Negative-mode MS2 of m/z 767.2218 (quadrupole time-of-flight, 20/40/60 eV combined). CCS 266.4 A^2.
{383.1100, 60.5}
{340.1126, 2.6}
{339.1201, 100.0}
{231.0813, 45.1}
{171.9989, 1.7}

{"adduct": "[2M-H]-", "formula": "C17H21FN2O5S", "groups": "carboxylic acid; lactam; sulfonamide; benzene ring; piperidine; aryl fluoride", "smiles": "Cc1cc(C(=O)O)c(F)c(S(=O)(=O)N2CCC3(CCN(C)C3=O)CC2)c1"}
